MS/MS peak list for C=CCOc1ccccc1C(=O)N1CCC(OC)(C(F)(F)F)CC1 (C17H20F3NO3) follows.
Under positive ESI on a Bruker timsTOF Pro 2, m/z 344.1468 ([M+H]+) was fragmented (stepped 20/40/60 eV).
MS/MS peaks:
MAJOR (30-100%): 344.1476 [C17H21F3NO3+], 210.0747 [C8H11F3NO2+], 161.0609
MODERATE (5-30%): 184.0954 [C7H13F3NO+], 166.0851, 133.0661, 133.0296, 121.0296, 115.0552 [C6H8FO+], 105.0710, 77.0399
MINOR (0-5%): 152.0689 [C6H9F3N+]
CCS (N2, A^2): 172.7
